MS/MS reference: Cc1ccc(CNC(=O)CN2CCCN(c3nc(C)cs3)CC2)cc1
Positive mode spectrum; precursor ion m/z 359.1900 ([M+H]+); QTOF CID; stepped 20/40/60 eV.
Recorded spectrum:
Strong, 30-100% at m/z 359.192 [C19H27N4OS+].
Medium, 5-30% at m/z 210.107 [C10H16N3S+]; 105.071 [C8H9+]; 167.065 [C8H11N2S+]; 155.065 [C7H11N2S+]; 141.049 [C6H9N2S+]; 127.033 [C5H7N2S+]; 165.049 [C8H9N2S+].
CCS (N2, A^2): 188.2
